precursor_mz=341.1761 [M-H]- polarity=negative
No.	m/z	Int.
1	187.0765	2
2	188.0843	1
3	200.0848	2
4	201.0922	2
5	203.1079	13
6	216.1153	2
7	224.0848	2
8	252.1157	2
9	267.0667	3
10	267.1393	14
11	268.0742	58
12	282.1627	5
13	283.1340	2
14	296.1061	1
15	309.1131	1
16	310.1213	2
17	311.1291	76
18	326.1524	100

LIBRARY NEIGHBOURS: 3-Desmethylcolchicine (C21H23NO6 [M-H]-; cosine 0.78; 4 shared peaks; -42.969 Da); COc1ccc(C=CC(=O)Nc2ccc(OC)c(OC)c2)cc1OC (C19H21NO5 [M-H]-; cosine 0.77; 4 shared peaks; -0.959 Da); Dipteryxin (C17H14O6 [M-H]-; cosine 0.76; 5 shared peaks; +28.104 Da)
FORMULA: C21H26O4
NEUTRAL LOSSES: CH3 (a methyl radical) to 326.1524
SMILES: COc1c(C(C)C)cc(O)c2c1CCC1C3=C(CCC21C)C(=O)OC3
NAME: Neotriptophenolide
REPORTED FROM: Tripterygium wilfordii, Tripterygium hypoglaucum
INSTRUMENT: Orbitrap ID-X
COLLISION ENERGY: 60% (normalized)
